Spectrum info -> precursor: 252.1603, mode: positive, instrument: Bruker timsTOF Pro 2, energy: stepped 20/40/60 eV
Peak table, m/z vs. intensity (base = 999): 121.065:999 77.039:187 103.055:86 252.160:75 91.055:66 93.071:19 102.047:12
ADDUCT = [M+H]+
PRECURSOR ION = C14H22NO3+
DIAGNOSTIC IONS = 91.055 = benzyl/tropylium, 77.039 = phenyl
FORMULA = C14H21NO3
SMILES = Cc1ccc(CNC2(CCO)CCOC2)cc1O
NAME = 5-({[3-(2-hydroxyethyl)oxolan-3-yl]amino}methyl)-2-methylphenol
